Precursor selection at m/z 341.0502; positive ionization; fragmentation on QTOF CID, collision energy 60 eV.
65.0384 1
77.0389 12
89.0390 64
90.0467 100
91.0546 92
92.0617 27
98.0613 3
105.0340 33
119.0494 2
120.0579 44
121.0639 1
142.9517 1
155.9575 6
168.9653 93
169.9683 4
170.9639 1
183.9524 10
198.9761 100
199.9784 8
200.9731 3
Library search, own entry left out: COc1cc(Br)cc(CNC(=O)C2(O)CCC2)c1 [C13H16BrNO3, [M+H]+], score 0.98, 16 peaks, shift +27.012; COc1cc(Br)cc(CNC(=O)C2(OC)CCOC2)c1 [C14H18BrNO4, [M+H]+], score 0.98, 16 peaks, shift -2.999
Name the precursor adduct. [M+H]+
Neutral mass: 340.0423
Molecular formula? C14H17BrN2O3
Major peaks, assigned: 198.9761 C8H8BrO+; 168.9653 C7H6Br+; 91.0546 C7H7+; 90.0467 C7H6+; 89.0390 C7H5+
Which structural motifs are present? amide; lactam; methoxy; benzene ring; aryl bromide
Give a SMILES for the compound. COc1cc(Br)cc(CNC(=O)C2(C)CCNC2=O)c1
